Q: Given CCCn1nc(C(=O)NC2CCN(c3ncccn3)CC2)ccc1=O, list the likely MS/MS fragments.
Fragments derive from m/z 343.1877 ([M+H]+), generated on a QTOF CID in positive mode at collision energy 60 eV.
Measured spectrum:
strong (>30%): 79.0292 [C4H3N2+] 108.0560 [C5H6N3+] 134.0718 [C7H8N3+]
medium (5-30%): 81.0449 [C4H5N2+] 96.0558 [C4H6N3+] 106.0400 [C5H4N3+] 107.0605 [C6H7N2+] 120.0563 [C6H6N3+] 162.1035 [C9H12N3+]
weak (<5%): 92.0495 [C6H6N+] 94.0404 [C4H4N3+] 95.0129 133.0641 146.0719 [C8H8N3+] 147.0784 160.0874 [C9H10N3+]
CCS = 189.1
